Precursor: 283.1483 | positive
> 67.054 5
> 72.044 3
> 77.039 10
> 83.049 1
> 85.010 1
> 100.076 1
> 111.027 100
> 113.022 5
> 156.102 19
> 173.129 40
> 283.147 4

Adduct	[M+H]+
Candidate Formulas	C14H22N2O2S (+2.9 ppm), C15H23O3P (+9.0 ppm), C11H26N2O2S2 (-9.0 ppm); 22 CHNOPSFCl formulas within 10 ppm
Formula	C14H22N2O2S
Precursor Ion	C14H23N2O2S+
Smiles	CC(NCC1CCC(C(=O)N(C)C)O1)c1cccs1
Instrument	Bruker timsTOF Pro 2
Collision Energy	20/40/60 eV combined
Ccs	162.5
